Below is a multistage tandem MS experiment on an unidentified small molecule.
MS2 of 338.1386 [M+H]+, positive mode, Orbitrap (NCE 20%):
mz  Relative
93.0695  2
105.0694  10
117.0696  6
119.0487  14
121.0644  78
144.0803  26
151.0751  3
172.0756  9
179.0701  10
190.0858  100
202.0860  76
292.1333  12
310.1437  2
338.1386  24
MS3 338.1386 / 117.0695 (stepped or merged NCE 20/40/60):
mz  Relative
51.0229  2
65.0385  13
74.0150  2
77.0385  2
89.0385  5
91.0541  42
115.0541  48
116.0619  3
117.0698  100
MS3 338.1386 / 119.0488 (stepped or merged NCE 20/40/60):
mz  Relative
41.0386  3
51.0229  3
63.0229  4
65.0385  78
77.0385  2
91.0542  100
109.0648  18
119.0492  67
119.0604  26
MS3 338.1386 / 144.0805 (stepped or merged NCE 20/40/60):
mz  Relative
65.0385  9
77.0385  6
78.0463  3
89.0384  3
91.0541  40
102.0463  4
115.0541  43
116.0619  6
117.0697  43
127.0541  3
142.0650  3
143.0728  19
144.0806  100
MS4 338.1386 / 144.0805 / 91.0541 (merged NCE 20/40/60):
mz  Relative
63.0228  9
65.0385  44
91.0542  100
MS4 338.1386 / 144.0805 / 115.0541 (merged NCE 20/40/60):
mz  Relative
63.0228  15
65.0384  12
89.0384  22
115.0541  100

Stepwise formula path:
C20H20NO4+, minus C12H13NO3 gives C8H7O+
C20H20NO4+, minus C10H10O4 gives C10H10N+, minus C3H3N gives C7H7+
C20H20NO4+, minus C10H10O4 gives C10H10N+, minus CH3N gives C9H7+
FORMULA: C20H19NO4
SMILES: Cc1ccc(-c2cc(COC(=O)COc3ccccc3C)no2)cc1
